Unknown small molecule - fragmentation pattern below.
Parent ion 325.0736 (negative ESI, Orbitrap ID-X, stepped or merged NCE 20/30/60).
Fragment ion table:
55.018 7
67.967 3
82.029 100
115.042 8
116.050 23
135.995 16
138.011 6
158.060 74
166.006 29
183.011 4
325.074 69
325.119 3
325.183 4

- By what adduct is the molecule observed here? [M-H]-
- Top-ranked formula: C18H15ClN2O2
- Notes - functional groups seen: amide; benzene ring; aryl chloride
- Canonical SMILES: Cc1onc(-c2ccccc2)c1C(=O)NCc1ccc(Cl)cc1
